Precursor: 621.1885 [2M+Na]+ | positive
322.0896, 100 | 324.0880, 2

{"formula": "C14H18FNO3S", "instrument": "Bruker timsTOF Pro 2", "collision_energy": "20 eV", "ccs": "234.6"}
